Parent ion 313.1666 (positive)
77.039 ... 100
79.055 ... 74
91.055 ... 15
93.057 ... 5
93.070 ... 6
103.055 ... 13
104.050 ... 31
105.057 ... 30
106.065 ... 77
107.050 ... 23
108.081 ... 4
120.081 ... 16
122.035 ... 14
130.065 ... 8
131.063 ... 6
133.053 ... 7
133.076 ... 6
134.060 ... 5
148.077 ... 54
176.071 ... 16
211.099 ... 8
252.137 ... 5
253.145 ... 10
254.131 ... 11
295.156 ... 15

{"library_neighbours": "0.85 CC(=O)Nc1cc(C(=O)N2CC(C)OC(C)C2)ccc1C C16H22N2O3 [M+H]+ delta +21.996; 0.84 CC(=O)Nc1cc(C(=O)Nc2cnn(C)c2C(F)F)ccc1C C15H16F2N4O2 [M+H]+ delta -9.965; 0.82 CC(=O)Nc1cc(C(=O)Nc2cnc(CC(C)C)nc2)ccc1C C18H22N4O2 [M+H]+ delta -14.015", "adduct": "[M+H]+", "formula": "C17H20N4O2", "rdbe": "10", "groups": "amide, benzene ring, pyrazole", "smiles": "CC(=O)Nc1cc(C(=O)Nc2cc3n(n2)CCCC3)ccc1C", "instrument": "Bruker timsTOF Pro 2", "collision_energy": "60 eV", "ccs": "181.4"}
